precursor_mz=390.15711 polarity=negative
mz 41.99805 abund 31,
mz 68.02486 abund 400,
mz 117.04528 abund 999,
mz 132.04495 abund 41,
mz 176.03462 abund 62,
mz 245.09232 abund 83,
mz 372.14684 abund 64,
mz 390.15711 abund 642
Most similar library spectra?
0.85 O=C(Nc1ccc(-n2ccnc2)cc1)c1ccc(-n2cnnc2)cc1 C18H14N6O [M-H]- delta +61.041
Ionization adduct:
[M-H]-
Which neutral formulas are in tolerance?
C21H21N5O3 (-0.1 ppm), C15H28F3NO5S (+0.9 ppm), C13H31ClN3O6P (+1.2 ppm), C18H22FN5O4 (-3.1 ppm), C16H29F4NOS2 (+4.4 ppm); 49 CHNOPSFCl formulas within 5 ppm
Which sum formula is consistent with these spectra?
C21H21N5O3
Which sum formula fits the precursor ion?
C21H20N5O3-
Product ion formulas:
245.09232 C13H13N2O3-; 117.04528 C7H5N2-; 68.02486 C2H2N3-
Hallmark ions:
41.99805 = cyanate
Rings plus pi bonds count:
14
Moieties:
amide, benzene ring, morpholine
What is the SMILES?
Cc1c(NC(=O)c2ccc(-n3cnnc3)cc2)cccc1C(=O)N1CCOCC1
Which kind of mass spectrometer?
Orbitrap ID-X
Which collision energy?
stepped or merged NCE 20/45/60
